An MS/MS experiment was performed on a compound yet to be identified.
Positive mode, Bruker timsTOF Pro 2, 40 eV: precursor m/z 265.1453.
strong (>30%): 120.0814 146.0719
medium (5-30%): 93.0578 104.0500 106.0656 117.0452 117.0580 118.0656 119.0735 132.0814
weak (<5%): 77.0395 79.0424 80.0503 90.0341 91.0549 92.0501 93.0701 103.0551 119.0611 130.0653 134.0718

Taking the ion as [M+H]+, the neutral mass is 265.1453 - 1.0073 = 264.1380 Da.
Neutral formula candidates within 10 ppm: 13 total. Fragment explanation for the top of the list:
C16H16N4 +2.0 ppm, 98%
C13H17FN4O -2.3 ppm, 98%
C15H21ClN2 -4.9 ppm, 76%
Rather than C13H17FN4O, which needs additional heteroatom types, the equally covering C16H16N4 is selected (+2.0 ppm, RDBE 11).
Peak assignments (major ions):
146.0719 C8H8N3+, loss of C8H9N
132.0814 C9H10N+, loss of C7H7N3
120.0814 C8H10N+, loss of C8H7N3
118.0656 C8H8N+, loss of C8H9N3
117.0580 C8H7N+, loss of C8H10N3
117.0452 C7H5N2+, loss of C9H12N2
106.0656 C7H8N+, loss of C9H9N3
Record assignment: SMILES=Cc1nc(N2CCC(c3ccncc3)C2)ccc1C#N; formula=C16H16N4
